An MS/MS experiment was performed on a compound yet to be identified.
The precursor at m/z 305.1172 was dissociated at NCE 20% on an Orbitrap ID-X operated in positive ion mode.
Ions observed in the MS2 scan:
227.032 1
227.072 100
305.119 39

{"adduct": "[M+H]+", "precursor_ion": "C20H17O3+", "formula": "C20H16O3", "class": "Coumarins and derivatives", "groups": "benzene ring, furan", "name": "6-benzyl-3,5-dimethyl-7H-furo[3,2-g]chromen-7-one", "smiles": "o1cc(C)c2cc3c(C)c(Cc4ccccc4)c(=O)oc3cc12"}
